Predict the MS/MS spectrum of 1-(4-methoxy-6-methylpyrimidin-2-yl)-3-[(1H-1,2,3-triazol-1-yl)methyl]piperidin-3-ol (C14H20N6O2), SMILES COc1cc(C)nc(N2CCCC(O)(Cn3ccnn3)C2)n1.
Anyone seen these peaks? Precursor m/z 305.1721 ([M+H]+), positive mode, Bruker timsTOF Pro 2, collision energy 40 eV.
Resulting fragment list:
mz,intensity,formula
83.0246,7,
84.0449,18,
97.0653,7,C6H9O+
123.0556,54,C6H7N2O+
135.0920,18,C8H11N2+
140.0821,28,C6H10N3O+
152.0821,32,C7H10N3O+
164.0825,7,C8H10N3O+
166.0975,16,C8H12N3O+
175.0754,14,
178.0978,37,C9H12N3O+
188.0826,7,C10H10N3O+
190.0977,17,C10H12N3O+
202.0979,22,C11H12N3O+
203.1052,19,C9H11N6+
204.1126,9,C11H14N3O+
206.1292,16,C11H16N3O+
218.1290,100,C12H16N3O+
Collision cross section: 164.7
